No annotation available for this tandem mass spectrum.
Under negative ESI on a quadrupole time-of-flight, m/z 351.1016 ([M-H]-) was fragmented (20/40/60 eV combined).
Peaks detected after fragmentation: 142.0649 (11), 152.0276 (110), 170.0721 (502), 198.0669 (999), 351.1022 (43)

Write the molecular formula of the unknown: C19H17ClN4O
Which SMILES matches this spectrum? N1(C(=O)Cc2nnc(-c3ccccc3)n2C)CCc2ccc(Cl)cc21
